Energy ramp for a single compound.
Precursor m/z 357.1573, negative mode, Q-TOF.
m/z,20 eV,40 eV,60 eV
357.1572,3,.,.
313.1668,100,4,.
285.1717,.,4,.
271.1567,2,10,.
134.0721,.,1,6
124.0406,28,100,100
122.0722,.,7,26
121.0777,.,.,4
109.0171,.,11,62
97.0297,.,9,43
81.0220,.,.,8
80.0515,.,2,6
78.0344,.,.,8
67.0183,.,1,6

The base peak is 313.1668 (C17H21N4O2-) when the collision energy is low and 124.0406 (C6H6NO2-) when it is high.
{"adduct": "[M-H]-", "fragments": "313.1668 C17H21N4O2-, 271.1567 C15H19N4O-, 124.0406 C6H6NO2-, 122.0722 C6H8N3-, 97.0297 C5H5O2-", "formula": "C18H22N4O4", "name": "5-{[1-(2,6-dimethylpyrimidin-4-yl)piperidin-4-yl](methyl)carbamoyl}furan-2-carboxylic acid", "smiles": "Cc1cc(N2CCC(N(C)C(=O)c3ccc(C(=O)O)o3)CC2)nc(C)n1"}
